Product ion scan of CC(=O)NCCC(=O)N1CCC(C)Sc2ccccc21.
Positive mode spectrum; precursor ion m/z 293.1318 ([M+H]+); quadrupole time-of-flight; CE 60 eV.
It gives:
94.065|1.00 138.038|0.61 136.022|0.38 109.011|0.15 72.045|0.13
124.022|0.13 77.039|0.13 80.050|0.07 93.057|0.07 132.081|0.04
130.065|0.04 131.074|0.04
